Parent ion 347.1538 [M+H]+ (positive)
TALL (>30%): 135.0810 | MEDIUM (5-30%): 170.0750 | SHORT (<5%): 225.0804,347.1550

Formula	C17H22N4O2S
Fragments	170.0750 C7H12N3S+; 135.0810 C9H11O+
Smiles	COc1ccc(CNC(=O)N2CCN(c3nccs3)CC2)cc1C
Instrument	Bruker timsTOF Pro 2
Collision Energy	20 eV
Ccs	172.2
